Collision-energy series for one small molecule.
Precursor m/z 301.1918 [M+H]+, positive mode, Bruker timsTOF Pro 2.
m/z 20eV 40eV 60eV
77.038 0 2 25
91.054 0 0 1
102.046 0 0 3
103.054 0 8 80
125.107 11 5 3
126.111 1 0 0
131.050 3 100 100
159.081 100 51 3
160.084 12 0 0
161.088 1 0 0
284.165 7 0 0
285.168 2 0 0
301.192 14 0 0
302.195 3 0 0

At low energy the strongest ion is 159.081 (C11H11O+), but at high energy 131.050 (C9H7O+) outgrows it.
formula: C18H24N2O2
smiles: NC(=O)C1CCCC(NC(=O)c2ccc(C3CCC3)cc2)C1
